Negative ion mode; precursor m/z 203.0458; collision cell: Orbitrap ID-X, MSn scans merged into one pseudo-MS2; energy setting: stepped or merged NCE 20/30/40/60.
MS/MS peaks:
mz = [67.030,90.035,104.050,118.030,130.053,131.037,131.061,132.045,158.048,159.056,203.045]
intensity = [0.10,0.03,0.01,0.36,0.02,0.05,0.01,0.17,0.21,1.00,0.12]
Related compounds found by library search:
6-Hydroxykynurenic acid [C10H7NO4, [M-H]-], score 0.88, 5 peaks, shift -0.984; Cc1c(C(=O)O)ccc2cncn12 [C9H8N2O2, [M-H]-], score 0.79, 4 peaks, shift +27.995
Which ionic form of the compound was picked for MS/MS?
[M-H]-
Which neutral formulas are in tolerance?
C7H12ClF3O (+1.0 ppm), C10H8N2O3 (-2.0 ppm), C5H9ClN6O (+2.2 ppm); 6 CHNOPSFCl formulas within 5 ppm
Give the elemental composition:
C10H8N2O3
Losses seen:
CO2 (carbon dioxide) to 159.056
What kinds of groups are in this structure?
carboxylic acid; phenol; benzene ring; imidazole
Molecular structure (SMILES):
O=C(O)c1cc(-n2ccnc2)ccc1O
